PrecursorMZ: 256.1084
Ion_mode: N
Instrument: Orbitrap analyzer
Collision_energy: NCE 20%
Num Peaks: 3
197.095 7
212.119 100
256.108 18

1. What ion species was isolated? [M-H]-
2. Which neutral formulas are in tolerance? C9H16ClN7 (+0.4 ppm), C14H15N3O2 (-2.9 ppm), C6H17ClFN7O (-4.0 ppm), C7H20FN5S2 (+4.9 ppm); 7 CHNOPSFCl formulas within 5 ppm
3. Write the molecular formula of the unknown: C14H15N3O2
4. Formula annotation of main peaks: 212.119 C13H14N3-, 197.095 C12H11N3-
5. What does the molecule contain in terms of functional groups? carboxylic acid; pyridine; pyrazole
6. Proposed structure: Cn1nc(C2CC2)c2c(C(=O)O)cc(C3CC3)nc21
